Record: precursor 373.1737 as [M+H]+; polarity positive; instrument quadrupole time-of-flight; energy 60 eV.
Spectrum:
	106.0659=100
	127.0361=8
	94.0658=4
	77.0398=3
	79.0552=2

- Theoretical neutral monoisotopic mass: 372.1649
- Elemental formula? C21H22F2N2O2
- Main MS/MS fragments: 127.0361 C7H5F2+
- Functional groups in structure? amide; benzene ring; aryl fluoride
- Structural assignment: c1c(F)cc(F)cc1C1(C(=O)NCc2ccc(NC(C)=O)cc2)CCCC1
